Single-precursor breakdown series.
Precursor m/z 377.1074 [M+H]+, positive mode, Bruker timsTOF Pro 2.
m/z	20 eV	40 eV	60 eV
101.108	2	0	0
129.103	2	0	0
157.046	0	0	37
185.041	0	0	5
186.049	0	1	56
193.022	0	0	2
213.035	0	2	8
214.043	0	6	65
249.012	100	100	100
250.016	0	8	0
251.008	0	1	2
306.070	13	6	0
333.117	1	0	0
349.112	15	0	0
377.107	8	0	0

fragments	349.112 C18H19ClFN2O2+; 306.070 C16H14ClFNO2+; 249.012 C13H7ClFO2+; 157.046 C11H6F+
formula	C19H18ClFN2O3
smiles	CC1C(=O)NCCCN1C(=O)c1cc(Cl)ccc1Oc1ccc(F)cc1
